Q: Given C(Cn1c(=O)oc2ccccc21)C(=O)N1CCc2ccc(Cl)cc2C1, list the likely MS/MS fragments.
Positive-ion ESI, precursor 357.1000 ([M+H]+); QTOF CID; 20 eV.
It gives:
strong (>30%): 190.0507 [C10H8NO3+] 357.1006 [C19H18ClN2O3+]
medium (5-30%): 148.0401 [C8H6NO2+] 222.0691 [C12H13ClNO+]
weak (<5%): 168.0583 [C9H11ClN+]
CCS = 186.4
